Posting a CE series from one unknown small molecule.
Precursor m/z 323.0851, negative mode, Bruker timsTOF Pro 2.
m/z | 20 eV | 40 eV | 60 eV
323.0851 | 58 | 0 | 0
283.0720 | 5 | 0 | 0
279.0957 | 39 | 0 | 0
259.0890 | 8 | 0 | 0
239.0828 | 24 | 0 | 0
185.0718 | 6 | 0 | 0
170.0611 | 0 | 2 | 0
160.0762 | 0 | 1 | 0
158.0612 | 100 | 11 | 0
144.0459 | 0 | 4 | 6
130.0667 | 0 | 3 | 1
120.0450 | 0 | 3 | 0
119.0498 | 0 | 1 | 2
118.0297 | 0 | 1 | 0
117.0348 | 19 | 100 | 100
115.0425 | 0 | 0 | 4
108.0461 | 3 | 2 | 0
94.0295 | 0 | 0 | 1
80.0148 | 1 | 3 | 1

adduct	[M-H]-
fragments	279.0957 C14H13F2N2O2-; 239.0828 C14H11N2O2-; 158.0612 C10H8NO-
formula	C15H14F2N2O4
smiles	c1(C(=O)NC(CC(F)F)C(=O)O)oc(-c2ccccc2)nc1C
